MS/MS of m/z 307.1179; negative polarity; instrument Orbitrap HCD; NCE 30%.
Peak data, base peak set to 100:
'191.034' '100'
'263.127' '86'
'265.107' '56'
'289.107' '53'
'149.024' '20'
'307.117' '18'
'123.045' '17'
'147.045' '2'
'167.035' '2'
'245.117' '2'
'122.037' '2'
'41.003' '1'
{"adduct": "[M-H]-", "neutral_losses": "H2O (water) to 289.107, CO2 (carbon dioxide) to 263.127", "formula": "C16H20O6", "smiles": "CC1CCCC(O)CC(=O)c2c(O)cc(O)cc2CC(=O)O1"}
